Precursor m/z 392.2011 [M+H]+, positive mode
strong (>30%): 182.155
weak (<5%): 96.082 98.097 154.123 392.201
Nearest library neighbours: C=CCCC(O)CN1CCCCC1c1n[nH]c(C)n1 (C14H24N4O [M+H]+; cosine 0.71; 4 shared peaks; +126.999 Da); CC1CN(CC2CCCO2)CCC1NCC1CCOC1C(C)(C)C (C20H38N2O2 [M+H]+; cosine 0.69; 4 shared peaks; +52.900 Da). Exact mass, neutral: 391.1930. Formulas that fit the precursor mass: C20H29N3O3S (+2.2 ppm), C12H25N9O6 (+2.7 ppm), C21H30NO4P (+6.6 ppm); 75 CHNOPSFCl formulas within 10 ppm. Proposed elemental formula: C20H29N3O3S. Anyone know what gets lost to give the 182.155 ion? C9H10N2O2S. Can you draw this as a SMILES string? NC(=O)CSc1ccccc1NC(=O)CN1CCC(C2CCCOC2)CC1. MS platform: Bruker timsTOF Pro 2. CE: 40 eV. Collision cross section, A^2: 201.4.
